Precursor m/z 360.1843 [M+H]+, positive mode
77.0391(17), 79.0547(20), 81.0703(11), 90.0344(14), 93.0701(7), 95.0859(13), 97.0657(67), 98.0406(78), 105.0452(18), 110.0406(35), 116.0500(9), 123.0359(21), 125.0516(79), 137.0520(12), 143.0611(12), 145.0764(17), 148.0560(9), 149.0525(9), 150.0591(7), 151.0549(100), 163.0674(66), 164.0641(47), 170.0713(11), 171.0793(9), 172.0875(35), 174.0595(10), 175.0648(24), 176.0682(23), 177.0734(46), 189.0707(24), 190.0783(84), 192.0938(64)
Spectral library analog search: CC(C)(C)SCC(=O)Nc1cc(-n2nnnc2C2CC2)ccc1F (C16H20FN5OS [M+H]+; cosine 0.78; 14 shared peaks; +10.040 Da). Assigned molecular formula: C18H22FN5O2. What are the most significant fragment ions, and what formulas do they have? 189.0707 C12H10FO+; 177.0734 C11H10FO+; 151.0549 C9H8FO+; 110.0406 C6H5FN+; 97.0657 C6H9O+; 90.0344 C6H4N+; 79.0547 C6H7+; 77.0391 C6H5+. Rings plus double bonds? 10. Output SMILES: O=C(CCC1CCCOC1)Nc1cc(-n2nnnc2C2CC2)ccc1F. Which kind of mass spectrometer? Bruker timsTOF Pro 2. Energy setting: 60 eV.
